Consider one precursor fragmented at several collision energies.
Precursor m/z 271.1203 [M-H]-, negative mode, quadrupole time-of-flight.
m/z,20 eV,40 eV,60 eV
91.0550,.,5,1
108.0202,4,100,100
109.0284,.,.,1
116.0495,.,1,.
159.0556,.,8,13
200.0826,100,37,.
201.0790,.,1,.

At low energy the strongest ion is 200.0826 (C11H10N3O-), but at high energy 108.0202 (C4H2N3O-) outgrows it.
FRAGMENTS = 200.0826 C11H10N3O-; 108.0202 C4H2N3O-
FORMULA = C14H16N4O2
SMILES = Cc1ccc(C(=O)Nc2ccn(CCC(N)=O)n2)cc1
